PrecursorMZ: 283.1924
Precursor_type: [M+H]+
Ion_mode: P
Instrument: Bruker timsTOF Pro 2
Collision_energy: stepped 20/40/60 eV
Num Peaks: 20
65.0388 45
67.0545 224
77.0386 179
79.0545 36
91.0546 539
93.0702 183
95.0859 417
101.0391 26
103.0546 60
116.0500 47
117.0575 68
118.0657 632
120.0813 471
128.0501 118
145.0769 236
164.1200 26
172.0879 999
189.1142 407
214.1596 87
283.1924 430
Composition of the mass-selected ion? C17H23N4+
Suggest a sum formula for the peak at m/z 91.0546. C7H7+
What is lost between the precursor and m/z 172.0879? C7H13N
Empirical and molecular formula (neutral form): C17H22N4
What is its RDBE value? 9
Q: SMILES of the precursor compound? c1ncn(Cc2ccc(CNC3CC4(CCC4)C3)cc2)n1
